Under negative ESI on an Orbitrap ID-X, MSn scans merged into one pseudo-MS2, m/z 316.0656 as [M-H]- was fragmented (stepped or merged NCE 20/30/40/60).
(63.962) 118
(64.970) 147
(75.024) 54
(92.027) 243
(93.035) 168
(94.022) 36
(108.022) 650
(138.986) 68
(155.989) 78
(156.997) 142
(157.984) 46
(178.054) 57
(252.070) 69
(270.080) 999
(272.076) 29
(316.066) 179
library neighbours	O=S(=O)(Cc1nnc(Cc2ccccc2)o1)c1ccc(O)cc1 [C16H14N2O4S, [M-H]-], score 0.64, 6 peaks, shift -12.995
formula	C13H16FNO5S
fragments	252.070 C12H14NO3S-, 156.997 C6H5O3S-, 155.989 C6H4O3S-, 138.986 C6H3O2S-, 93.035 C6H5O-, 92.027 C6H4O-, 64.970 HO2S-, 63.962 O2S-
smiles	COC1CCN(S(=O)(=O)c2ccc(C(=O)O)cc2F)CC1
